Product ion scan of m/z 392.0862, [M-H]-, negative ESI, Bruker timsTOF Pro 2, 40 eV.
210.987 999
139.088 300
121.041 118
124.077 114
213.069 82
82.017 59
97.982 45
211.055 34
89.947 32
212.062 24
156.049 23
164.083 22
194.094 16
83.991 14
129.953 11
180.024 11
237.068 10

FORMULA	C16H19N5O3S2
SMILES	CC(C)(C)c1cc(NC(=O)CSc2nnc(NCc3ccco3)s2)on1
